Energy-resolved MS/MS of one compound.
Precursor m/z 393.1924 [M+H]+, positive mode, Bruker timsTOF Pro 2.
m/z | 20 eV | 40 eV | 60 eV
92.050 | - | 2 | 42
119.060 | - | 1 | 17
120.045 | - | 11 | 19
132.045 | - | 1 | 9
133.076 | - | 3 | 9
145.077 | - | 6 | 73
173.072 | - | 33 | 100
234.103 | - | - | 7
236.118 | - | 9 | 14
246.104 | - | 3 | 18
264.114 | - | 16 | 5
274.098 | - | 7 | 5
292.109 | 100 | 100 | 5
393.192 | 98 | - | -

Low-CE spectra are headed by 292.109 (C17H14N3O2+); high-CE spectra are headed by 173.072 (C10H9N2O+).
1. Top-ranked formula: C22H24N4O3
2. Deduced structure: C(Nc1ccccc1C(=O)NCC1CCCO1)c1cc(=O)n2cccc(C)c2n1
